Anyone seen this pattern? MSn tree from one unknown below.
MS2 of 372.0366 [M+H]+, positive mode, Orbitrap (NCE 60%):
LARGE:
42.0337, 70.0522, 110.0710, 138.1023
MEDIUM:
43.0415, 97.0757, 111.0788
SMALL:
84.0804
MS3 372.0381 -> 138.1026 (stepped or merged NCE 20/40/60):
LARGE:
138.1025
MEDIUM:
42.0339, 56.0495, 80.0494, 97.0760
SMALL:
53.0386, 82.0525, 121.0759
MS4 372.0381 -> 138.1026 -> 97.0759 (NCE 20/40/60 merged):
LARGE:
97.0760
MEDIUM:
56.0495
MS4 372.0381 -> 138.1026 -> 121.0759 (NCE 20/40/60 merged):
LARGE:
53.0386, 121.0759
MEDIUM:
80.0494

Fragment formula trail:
C14H19BrN3O2S+ -(C7H7BrO2S)-> C7H12N3+ -(C2H3N)-> C5H9N2+
C14H19BrN3O2S+ -(C7H7BrO2S)-> C7H12N3+ -(H3N)-> C7H9N2+
- State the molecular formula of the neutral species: C14H18BrN3O2S
- Can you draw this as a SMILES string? Cc1nn(C(C)C)c(C)c1NS(=O)(=O)c1ccc(Br)cc1
